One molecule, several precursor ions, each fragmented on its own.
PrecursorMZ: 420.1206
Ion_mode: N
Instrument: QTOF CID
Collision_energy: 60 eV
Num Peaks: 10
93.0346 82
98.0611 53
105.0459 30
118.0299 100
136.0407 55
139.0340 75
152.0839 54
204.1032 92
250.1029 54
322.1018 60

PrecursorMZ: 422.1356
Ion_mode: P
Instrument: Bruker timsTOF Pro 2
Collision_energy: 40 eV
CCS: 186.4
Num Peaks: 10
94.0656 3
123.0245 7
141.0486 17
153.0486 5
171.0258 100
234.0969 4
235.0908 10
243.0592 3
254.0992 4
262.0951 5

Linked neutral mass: 421.1279 from 420.1206 as [M-H]-; 421.1283 from 422.1356 as [M+H]+
1. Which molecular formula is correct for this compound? C20H21F2N3O3S
2. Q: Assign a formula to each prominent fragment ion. from the [M+H]+ precursor, 254.0992 C13H14F2NO2+, 153.0486 C7H9N2S+, 141.0486 C6H9N2S+, 123.0245 C7H4FO+
3. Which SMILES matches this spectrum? O=C(Nc1nc(C2CC2)cs1)C1CCCN(C(=O)c2ccccc2OC(F)F)C1
4. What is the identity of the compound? N-(4-cyclopropyl-1,3-thiazol-2-yl)-1-[2-(difluoromethoxy)benzoyl]piperidine-3-carboxamide
